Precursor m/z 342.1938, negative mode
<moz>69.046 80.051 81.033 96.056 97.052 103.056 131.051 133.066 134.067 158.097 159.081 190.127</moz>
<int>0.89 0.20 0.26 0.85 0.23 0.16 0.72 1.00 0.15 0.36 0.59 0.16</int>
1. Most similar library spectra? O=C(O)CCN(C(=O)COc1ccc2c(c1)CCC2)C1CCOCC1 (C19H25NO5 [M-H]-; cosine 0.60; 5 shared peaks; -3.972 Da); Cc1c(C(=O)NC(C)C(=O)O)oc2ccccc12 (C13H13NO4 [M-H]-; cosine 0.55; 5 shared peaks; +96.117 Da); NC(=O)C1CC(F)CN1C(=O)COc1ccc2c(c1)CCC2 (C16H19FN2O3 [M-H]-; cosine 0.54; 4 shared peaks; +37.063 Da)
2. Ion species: [M-H]-
3. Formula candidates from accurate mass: C18H25N5O2 (+0.7 ppm), C13H28F3N5S (-2.0 ppm), C18H33NOS2 (+2.1 ppm), C15H31F2NO3S (+5.3 ppm), C18H30FNO2S (+8.6 ppm); 28 CHNOPSFCl formulas within 10 ppm
4. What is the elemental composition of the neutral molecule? C18H25N5O2
5. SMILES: CCn1ncnc1CNC(=O)N1CCC(c2ccccc2)C(CO)C1
6. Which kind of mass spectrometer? Bruker timsTOF Pro 2
7. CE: 60 eV
8. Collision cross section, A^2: 184.9
